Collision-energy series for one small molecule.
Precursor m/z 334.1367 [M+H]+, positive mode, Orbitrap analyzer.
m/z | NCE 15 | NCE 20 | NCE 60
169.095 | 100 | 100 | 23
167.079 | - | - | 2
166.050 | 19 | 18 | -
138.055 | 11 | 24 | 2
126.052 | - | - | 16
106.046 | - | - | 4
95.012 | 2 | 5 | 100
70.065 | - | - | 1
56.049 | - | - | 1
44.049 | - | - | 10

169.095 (C6H12F3N2+) rules the low-energy spectrum, and 95.012 (C5H3O2+) rules the high-energy one.
FRAGMENTS	169.095 C6H12F3N2+, 166.050 C8H8NO3+, 138.055 C7H8NO2+, 126.052 C4H7F3N+, 95.012 C5H3O2+, 44.049 C2H6N+
FORMULA	C14H18F3N3O3
SMILES	CC(NC(=O)c1ccoc1)C(=O)N1CCN(CC(F)(F)F)CC1
